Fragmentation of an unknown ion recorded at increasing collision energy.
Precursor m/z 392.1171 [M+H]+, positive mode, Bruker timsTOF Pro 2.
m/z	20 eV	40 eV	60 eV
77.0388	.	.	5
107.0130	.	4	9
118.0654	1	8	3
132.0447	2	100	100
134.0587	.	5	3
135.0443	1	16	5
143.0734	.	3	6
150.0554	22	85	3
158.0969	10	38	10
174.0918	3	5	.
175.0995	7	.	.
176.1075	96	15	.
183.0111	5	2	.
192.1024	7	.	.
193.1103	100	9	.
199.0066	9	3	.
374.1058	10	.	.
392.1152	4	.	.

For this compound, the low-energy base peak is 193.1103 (C11H15NO2+) and the high-energy base peak is 132.0447 (C8H6NO+).
- Annotated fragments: 374.1058 C19H20NO5S+; 193.1103 C11H15NO2+; 176.1075 C11H14NO+; 158.0969 C11H12N+; 150.0554 C8H8NO2+; 135.0443 C8H7O2+; 132.0447 C8H6NO+
- Elemental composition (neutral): C19H21NO6S
- Translate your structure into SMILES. CCCCN(c1ccccc1C(=O)O)S(=O)(=O)c1ccc2c(c1)OCCO2
